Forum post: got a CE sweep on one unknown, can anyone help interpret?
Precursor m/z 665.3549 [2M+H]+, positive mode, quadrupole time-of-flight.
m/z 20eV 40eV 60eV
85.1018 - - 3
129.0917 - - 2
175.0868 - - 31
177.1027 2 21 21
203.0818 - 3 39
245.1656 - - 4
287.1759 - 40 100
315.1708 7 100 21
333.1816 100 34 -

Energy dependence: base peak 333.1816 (C18H25N2O4+) at low CE -> 287.1759 (C17H23N2O2+) at high CE.
Formula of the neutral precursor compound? C18H24N2O4. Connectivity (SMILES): CCC(CC)(CC(=O)Nc1ccc(N2CCCC2=O)cc1)C(=O)O.
